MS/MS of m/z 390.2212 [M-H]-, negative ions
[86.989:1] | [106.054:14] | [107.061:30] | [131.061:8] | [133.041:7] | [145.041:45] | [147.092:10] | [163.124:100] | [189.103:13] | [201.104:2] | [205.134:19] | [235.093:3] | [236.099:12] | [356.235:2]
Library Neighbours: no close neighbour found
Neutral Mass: 391.2293
Formula: C21H33N3O2S
Precursor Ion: C21H32N3O2S-
Smiles: C1CCCCC1N(C)C(=O)CSCC(=O)Nc1ccccc1NC(C)(C)C
Instrument: Bruker timsTOF Pro 2
Collision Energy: 40 eV
Ccs: 193.7
